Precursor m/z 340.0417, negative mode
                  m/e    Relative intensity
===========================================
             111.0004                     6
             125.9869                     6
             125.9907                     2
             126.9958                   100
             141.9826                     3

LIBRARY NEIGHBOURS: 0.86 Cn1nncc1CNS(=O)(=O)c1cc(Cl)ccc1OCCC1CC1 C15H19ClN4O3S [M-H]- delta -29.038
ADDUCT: [M-H]-
NEUTRAL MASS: 341.0489
CANDIDATE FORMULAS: C15H16ClNO4S (+0.4 ppm), C13H10ClF2N5O2 (-0.4 ppm), C11H9ClF5N5 (+6.8 ppm), C10H14Cl2FN5O3 (+9.4 ppm), C9H14ClFN5O4P (+9.9 ppm); 103 CHNOPSFCl formulas within 10 ppm
FORMULA: C15H16ClNO4S
PRECURSOR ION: C15H15ClNO4S-
SMILES: CCCOc1cc(S(=O)(=O)Nc2ccccc2O)ccc1Cl
INSTRUMENT: Bruker timsTOF Pro 2
COLLISION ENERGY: 60 eV
CCS: 177.4
